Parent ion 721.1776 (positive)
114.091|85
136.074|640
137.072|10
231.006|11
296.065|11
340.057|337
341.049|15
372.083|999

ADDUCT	[2M+Na]+
FORMULA	C15H15F4NO4
FRAGMENTS	136.074 C6H11NNaO+, 114.091 C6H12NO+
SMILES	COCC1(C(=O)O)CCCN1C(=O)c1ccc(F)cc1C(F)(F)F
INSTRUMENT	Bruker timsTOF Pro 2
COLLISION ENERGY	60 eV
CCS	240.8
